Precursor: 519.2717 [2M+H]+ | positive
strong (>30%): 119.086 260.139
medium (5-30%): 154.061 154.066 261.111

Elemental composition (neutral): C14H17N3O2. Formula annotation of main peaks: 260.139 C14H18N3O2+, 154.061 C6H8N3O2+, 119.086 C9H11+. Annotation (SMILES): Cc1noc(C(=O)N(C)Cc2c(C)cccc2C)n1. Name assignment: N-[(2,6-dimethylphenyl)methyl]-N,3-dimethyl-1,2,4-oxadiazole-5-carboxamide. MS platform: Bruker timsTOF Pro 2. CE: 40 eV. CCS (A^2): 229.6.
